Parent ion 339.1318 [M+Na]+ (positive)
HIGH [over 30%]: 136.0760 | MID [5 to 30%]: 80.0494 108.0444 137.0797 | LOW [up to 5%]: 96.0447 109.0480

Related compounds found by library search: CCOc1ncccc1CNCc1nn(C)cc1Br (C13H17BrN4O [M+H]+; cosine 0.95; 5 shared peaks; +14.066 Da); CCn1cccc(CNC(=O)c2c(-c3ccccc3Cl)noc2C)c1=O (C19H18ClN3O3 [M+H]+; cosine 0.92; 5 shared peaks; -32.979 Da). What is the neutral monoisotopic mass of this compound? 316.1423. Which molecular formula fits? C17H20N2O4. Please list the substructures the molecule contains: ester, pyridine. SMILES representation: O=C(OCCCn1ccccc1=O)c1noc2c1CCCCC2. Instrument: Bruker timsTOF Pro 2. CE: 40 eV. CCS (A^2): 180.7.
